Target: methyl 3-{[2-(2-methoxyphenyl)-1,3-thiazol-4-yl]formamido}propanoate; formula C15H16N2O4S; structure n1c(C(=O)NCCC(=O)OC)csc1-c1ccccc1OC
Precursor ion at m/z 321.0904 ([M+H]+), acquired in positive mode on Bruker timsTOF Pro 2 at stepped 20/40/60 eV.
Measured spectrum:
321.091:372[C15H17N2O4S+] 289.064:236[C14H13N2O3S+] 247.054:197[C12H11N2O2S+] 235.054:190[C11H11N2O2S+] 218.028:999[C11H8NO2S+] 190.033:202[C10H8NOS+] 175.009:112[C9H5NOS+] 146.061:106 137.006:81 133.053:78 119.050:72 91.055:136[C7H7+]
